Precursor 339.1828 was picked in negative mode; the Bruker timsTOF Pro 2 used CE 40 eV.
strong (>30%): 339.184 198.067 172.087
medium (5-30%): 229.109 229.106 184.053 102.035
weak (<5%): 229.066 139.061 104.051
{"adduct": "[M-H]-", "candidate_formulas": "C19H24N4O2 (+0.4 ppm), C16H25FN4O3 (-2.9 ppm), C13H29ClN4O4 (+6.9 ppm), C15H30ClFN2O3 (-8.3 ppm); 36 CHNOPSFCl formulas within 10 ppm", "formula": "C19H24N4O2", "smiles": "Cc1n[nH]c(-c2ccccc2)c1NC(=O)CN1CCCCCCC1=O"}
